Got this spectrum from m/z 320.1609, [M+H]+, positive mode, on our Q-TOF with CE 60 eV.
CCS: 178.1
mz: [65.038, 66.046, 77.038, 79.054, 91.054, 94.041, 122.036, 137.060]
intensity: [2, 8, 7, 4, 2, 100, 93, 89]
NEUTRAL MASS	319.1532
FORMULA	C16H21N3O4
FRAGMENTS	137.060 C8H9O2+, 77.038 C6H5+, 66.046 C5H6+
SMILES	COc1ccc(CN(C)C(=O)CCCc2nc(C)no2)cc1O
NAME	N-[(3-hydroxy-4-methoxyphenyl)methyl]-N-methyl-4-(3-methyl-1,2,4-oxadiazol-5-yl)butanamide
